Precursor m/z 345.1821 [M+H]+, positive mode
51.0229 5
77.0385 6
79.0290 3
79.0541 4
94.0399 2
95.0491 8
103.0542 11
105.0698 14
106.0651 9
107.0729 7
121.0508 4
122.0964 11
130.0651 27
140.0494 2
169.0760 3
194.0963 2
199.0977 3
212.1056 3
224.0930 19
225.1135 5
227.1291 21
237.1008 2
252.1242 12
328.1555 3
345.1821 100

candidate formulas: C20H20N6 (-0.4 ppm), C12H30ClN4O3P (+1.2 ppm), C19H24N2O4 (+3.5 ppm), C11H29ClN6O2S (-3.8 ppm), C9H23ClF2N10 (-4.5 ppm); 27 CHNOPSFCl formulas within 5 ppm
formula: C20H20N6
diagnostic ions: 77.0385 = phenyl
groups: aniline nitrogen, benzene ring, pyrazole, pyrimidine
smiles: Cc1ccc(Nc2nc(Nc3ccccc3)nc3c2cnn3C)c(C)c1
instrument: Orbitrap ID-X, MSn scans merged into one pseudo-MS2
collision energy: stepped or merged NCE 20/40/60
